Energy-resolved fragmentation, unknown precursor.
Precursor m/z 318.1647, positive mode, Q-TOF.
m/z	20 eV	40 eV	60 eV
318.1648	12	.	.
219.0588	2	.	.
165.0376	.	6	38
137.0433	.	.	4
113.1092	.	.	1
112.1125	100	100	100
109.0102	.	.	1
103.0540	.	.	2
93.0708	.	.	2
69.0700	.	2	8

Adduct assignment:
[M+H]+
Exercise: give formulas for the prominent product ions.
112.1125 C7H14N+
Write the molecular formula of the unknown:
C17H23N3OS
Elucidated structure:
CN(Cc1nnc(-c2cc3c(s2)CCCC3)o1)CC1CCC1
